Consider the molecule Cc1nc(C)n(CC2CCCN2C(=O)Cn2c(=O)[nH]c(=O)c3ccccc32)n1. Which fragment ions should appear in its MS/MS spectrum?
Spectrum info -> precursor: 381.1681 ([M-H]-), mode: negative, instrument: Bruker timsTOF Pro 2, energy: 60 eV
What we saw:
small peaks: m/z 201.0436
mid-size peaks: m/z 131.0401, 102.0351, 132.0334, 201.0304, 160.0371
big peaks: m/z 145.0415, 96.0565, 173.0355
Collision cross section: 189.9
